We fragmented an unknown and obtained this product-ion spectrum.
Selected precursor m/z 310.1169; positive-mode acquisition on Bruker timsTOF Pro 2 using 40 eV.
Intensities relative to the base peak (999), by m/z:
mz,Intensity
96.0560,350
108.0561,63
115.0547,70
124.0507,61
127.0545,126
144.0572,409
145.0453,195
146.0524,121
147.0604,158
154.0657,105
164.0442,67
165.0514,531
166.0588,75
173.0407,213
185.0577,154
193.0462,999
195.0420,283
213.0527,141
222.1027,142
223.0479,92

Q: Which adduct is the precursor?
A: [M+H]+
Q: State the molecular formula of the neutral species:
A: C15H14F3N3O
Q: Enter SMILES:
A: Cn1cc(NC(=O)C2CC2c2ccccc2C(F)(F)F)cn1
Q: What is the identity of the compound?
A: N-(1-methyl-1H-pyrazol-4-yl)-2-[2-(trifluoromethyl)phenyl]cyclopropane-1-carboxamide
